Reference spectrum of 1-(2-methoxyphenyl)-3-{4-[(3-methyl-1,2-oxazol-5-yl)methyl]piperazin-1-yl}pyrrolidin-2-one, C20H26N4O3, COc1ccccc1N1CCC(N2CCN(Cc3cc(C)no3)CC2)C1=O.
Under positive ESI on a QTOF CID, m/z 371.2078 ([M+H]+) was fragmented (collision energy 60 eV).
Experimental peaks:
83.061(0.10) 93.058(0.08) 96.045(0.32) 97.077(0.15) 98.084(0.32) 120.045(0.77) 121.053(1.00) 125.108(0.08) 134.060(0.09) 136.076(0.92) 160.076(0.18) 162.092(0.09)
Collision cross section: 186.1
